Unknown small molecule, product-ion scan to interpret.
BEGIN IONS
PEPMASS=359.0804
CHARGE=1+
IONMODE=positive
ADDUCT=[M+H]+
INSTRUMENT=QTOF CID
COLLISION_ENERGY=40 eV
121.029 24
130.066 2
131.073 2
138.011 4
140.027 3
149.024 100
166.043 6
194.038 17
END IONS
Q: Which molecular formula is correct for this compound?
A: C18H15ClN2O4
Q: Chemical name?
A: 3-{[1-(3-chlorophenyl)-2-oxopyrrolidin-3-yl]carbamoyl}benzoic acid
Q: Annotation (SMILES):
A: O=C(O)c1cccc(C(=O)NC2CCN(c3cccc(Cl)c3)C2=O)c1
